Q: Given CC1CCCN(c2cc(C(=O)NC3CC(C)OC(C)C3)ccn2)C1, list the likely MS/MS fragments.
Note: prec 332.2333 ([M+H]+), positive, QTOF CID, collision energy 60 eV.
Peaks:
# +++ [> 30 %]
121.0402 [C6H5N2O+],133.0404 [C7H5N2O+],138.0668,150.0669 [C7H8N3O+]
# ++ [5–30 %]
78.0339 [C5H4N+],105.0450 [C6H5N2+],107.0605 [C6H7N2+],164.0821 [C8H10N3O+],176.0820 [C9H10N3O+],190.0982 [C10H12N3O+],218.1301 [C12H16N3O+],220.1453 [C12H18N3O+]
